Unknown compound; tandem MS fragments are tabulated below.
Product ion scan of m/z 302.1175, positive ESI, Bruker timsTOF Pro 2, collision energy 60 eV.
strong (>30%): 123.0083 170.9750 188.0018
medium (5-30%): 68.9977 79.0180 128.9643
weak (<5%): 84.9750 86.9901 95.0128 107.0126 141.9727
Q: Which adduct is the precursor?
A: [M+H]+
Q: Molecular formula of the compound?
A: C12H19N3O4S
Q: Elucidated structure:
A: Cc1oc(C(=O)N2CC(C)NC(C)C2)cc1S(N)(=O)=O
